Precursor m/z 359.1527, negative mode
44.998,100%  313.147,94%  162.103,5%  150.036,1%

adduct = [M+HCOO]-
candidate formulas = C11H27ClN4O2S (+0.5 ppm), C17H19FN4O (+0.7 ppm), C14H20F2N4O2 (-3.0 ppm), C20H18N4 (+4.3 ppm); 16 CHNOPSFCl formulas within 5 ppm
formula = C17H19FN4O
fragments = 313.147 C17H18FN4O-, 162.103 C9H12N3-
groups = urea; benzene ring; pyrazole; aryl fluoride
smiles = O=C(NCc1ccc(F)cc1)N1CCn2nc(C3CC3)cc2C1
instrument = Orbitrap ID-X
collision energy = NCE 15%
